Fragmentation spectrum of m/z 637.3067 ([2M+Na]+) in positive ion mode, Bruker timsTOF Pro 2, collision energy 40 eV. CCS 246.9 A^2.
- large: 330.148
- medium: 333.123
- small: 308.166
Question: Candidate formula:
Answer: C17H22FNO3
Question: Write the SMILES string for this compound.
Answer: c1cc(OCC=C(C)C)cc(C(=O)N2CC(F)CC2CO)c1
